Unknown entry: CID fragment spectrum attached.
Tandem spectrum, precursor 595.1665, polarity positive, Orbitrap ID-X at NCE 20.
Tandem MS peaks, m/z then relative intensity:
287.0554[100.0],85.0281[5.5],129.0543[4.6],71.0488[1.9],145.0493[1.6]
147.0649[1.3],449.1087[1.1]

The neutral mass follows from [M+H]+ as 595.1665 - 1.0073 = 594.1592 Da.
Against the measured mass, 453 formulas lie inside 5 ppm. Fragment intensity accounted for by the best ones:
C20H30N6O13S +0.1 ppm, 100%
C28H34O10S2 -0.2 ppm, 100%
C18H24F2N10O11 -0.3 ppm, 100%
C27H30O15 +1.3 ppm, 100%
Tie-break: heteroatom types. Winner C27H30O15 (+1.3 ppm, RDBE 13); runner-up C28H34O10S2 needs more element kinds.
Assign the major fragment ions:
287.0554 C15H11O6+, loss of C12H20O9
129.0543 C6H9O3+, loss of C21H22O12
85.0281 C4H5O2+, loss of C23H26O13
We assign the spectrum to kaempferol-7-O-hexosyl(1-2)deoxyhexoside, formula C27H30O15, SMILES CC1OC(OC2C(Oc3cc(O)c4c(=O)c(O)c(-c5ccc(O)cc5)oc4c3)OC(CO)C(O)C2O)C(O)C(O)C1O.
Pathway/superclass/class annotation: Shikimates and Phenylpropanoids / Flavonoids
